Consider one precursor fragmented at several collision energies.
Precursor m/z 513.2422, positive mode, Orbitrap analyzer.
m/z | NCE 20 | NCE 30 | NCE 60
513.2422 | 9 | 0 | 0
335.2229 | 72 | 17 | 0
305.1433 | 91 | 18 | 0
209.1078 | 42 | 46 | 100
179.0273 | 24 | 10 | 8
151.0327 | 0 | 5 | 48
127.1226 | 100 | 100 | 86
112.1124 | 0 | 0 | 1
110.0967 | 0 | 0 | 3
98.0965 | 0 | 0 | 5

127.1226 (C7H15N2+) rules the low-energy spectrum, and 209.1078 (C14H13N2+) rules the high-energy one.
Question: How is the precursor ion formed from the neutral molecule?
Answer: [M+H]+
Question: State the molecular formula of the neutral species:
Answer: C29H32N6OS
Question: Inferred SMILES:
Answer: c1c(-c2cc(C)ncn2)ccc2c1CCC2N1CC2(CCN(C(=O)Cc3cn4cc(C)sc4n3)CC2)C1
